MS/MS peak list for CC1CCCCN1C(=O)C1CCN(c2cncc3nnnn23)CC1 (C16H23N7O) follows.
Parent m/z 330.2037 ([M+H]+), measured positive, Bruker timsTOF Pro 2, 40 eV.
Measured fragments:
100.113  19
106.066  13
112.076  22
121.052  21
131.061  10
133.077  29
146.072  11
147.069  14
148.088  100
175.099  67
194.155  61
203.093  11
